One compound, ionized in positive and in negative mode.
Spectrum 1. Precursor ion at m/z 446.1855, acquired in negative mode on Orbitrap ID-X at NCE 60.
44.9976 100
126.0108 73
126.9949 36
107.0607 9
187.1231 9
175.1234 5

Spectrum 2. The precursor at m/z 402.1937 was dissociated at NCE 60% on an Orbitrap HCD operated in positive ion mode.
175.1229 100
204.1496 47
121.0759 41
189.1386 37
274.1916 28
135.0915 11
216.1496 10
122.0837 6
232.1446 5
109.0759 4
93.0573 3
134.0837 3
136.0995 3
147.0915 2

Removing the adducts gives 401.1873 from 446.1855 as [M+HCOO]-; 401.1864 from 402.1937 as [M+H]+.
formula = C22H28ClN3O2
fragments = from the [M+HCOO]- precursor, 175.1234 C11H15N2-
smiles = Cc1cc(N2CCC(CNC(=O)C(C)(C)Oc3ccc(Cl)cc3)CC2)ccn1
